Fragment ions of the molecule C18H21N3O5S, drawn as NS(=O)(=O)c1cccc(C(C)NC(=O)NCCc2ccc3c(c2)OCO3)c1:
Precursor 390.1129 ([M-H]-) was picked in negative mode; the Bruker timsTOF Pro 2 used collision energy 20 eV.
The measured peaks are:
+++ > 30 %: 242.061, 299.142, 390.115
++ 5–30 %: 199.055, 225.035
+ ≤ 5 %: 152.071
